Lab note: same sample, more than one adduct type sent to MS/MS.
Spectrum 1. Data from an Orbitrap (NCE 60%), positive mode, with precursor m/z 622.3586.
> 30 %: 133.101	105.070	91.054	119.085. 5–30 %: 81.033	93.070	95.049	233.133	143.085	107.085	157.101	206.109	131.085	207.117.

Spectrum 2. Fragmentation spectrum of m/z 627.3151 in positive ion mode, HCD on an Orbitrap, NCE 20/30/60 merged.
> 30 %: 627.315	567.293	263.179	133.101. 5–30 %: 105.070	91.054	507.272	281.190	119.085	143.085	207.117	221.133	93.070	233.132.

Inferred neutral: 604.3248 from 622.3586 as [M+NH4]+; 604.3259 from 627.3151 as [M+Na]+
Question: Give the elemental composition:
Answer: C33H48O10
Question: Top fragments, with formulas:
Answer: from the [M+NH4]+ precursor, 133.101 C10H13+; 119.085 C9H11+; 105.070 C8H9+; 91.054 C7H7+; 81.033 C5H5O+
Question: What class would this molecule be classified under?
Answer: Prenol lipids / Diterpenoids
Question: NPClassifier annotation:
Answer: Terpenoids > Diterpenoids > Taxane diterpenoids
Question: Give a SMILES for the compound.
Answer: C=C1C(OC(C)=O)CCC2(C)C(OC(C)=O)C(OC(C)=O)C3=C(C)CC(OC(=O)C(C)CC)C(C(OC(C)=O)C12)C3(C)C
Question: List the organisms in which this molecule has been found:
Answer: Taxus wallichiana
